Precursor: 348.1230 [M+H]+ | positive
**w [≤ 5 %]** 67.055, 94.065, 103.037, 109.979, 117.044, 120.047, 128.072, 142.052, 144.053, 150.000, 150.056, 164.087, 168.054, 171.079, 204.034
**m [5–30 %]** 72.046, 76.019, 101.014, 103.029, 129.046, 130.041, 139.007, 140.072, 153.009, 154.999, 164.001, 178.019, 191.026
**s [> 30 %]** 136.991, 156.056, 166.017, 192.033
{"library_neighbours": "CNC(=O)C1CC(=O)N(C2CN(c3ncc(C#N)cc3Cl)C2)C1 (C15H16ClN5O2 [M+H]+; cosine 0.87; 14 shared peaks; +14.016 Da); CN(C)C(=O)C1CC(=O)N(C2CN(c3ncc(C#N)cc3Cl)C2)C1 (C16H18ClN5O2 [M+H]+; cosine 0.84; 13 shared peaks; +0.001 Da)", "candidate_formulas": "C14H17N7O2S (-2.1 ppm), C16H18ClN5O2 (+2.4 ppm), C16H17F4NO3 (+3.7 ppm), C17H13N7O2 (+7.6 ppm); 77 CHNOPSFCl formulas within 10 ppm", "formula": "C16H18ClN5O2", "fragments": "192.033 C9H7ClN3+, 166.017 C7H5ClN3+, 156.056 C9H6N3+, 139.007 C6H4ClN2+, 136.991 C6H2ClN2+", "smiles": "CN(C)C(=O)C1CC(=O)N(C2CN(c3nccc(C#N)c3Cl)C2)C1", "name": "1-[1-(3-chloro-4-cyanopyridin-2-yl)azetidin-3-yl]-N,N-dimethyl-5-oxopyrrolidine-3-carboxamide", "instrument": "Bruker timsTOF Pro 2", "collision_energy": "60 eV", "ccs": "179.6"}
